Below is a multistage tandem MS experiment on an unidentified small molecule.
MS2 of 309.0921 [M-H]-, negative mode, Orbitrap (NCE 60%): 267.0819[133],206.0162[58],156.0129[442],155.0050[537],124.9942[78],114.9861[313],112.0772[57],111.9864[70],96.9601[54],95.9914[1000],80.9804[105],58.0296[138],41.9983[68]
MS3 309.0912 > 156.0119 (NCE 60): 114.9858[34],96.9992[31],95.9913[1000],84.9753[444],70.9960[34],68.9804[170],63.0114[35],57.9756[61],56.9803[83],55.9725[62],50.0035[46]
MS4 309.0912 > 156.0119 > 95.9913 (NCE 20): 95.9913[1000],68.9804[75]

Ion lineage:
C14H17N2O4S- -(C8H11NO2)-> C6H6NO2S- -(C2H4O2)-> C4H2NS-
What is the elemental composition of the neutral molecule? C14H18N2O4S. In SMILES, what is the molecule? c1(C(=O)OC)csc(NC(=O)C2(C)CCN(C(C)=O)C2)c1.
